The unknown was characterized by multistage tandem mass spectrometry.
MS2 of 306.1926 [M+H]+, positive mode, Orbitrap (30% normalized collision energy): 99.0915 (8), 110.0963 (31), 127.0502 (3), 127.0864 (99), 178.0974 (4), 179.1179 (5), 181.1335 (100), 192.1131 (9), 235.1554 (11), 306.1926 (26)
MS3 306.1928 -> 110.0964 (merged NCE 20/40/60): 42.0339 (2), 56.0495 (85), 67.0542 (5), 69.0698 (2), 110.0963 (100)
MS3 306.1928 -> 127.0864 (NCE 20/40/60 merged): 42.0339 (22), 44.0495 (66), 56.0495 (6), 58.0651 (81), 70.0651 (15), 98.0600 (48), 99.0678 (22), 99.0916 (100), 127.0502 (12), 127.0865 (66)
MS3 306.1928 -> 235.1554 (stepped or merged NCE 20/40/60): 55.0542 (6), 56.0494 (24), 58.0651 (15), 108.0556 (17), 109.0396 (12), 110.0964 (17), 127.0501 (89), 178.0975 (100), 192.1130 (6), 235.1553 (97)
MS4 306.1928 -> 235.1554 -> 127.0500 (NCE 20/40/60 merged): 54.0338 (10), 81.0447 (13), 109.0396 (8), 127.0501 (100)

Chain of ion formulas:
C15H24N5O2+ -(C8H12N4O2)-> C7H12N+
C15H24N5O2+ -(C9H13N3O)-> C6H11N2O+
C15H24N5O2+ -(C3H5NO)-> C12H19N4O+
Neutral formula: C15H23N5O2. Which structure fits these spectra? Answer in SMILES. CN1CCC(N2CCC(NC(=O)c3cn(C)cn3)CC2)C1=O.
